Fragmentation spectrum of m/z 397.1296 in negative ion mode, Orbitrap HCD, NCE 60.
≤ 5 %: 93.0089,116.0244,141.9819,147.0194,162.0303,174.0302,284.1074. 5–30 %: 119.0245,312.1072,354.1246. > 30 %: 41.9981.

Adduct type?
[M-H]-
Candidate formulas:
C17H19N8O2P (0.0 ppm), C19H22F3N2O2P (-0.6 ppm), C23H26O2S2 (-1.4 ppm), C23H18N4O3 (-2.5 ppm); 78 CHNOPSFCl formulas within 5 ppm
Which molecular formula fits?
C23H18N4O3
Parent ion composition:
C23H17N4O3-
Product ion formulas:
147.0194 C7H3N2O2-; 41.9981 CNO-
Structure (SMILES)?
O=C(c1cnc2[nH]c(=O)[nH]c(=O)c2c1)N1Cc2ccccc2C(c2ccccc2)C1
